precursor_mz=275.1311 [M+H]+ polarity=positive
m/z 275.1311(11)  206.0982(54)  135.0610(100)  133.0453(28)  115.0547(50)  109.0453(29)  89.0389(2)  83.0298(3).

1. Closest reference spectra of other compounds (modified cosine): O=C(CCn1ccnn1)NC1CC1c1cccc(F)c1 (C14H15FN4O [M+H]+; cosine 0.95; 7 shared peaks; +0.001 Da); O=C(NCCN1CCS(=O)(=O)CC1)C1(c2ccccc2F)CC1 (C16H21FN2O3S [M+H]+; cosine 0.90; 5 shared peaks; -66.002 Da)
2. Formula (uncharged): C14H15FN4O
3. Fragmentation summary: 206.0982 C12H13FNO+, 135.0610 C9H8F+, 115.0547 C9H7+
4. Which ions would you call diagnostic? 109.0453 = fluorobenzyl
5. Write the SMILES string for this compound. O=C(CCn1ccnn1)NC1CC1c1ccc(F)cc1
6. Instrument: Bruker timsTOF Pro 2
7. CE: stepped 20/40/60 eV
8. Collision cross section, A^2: 172.3
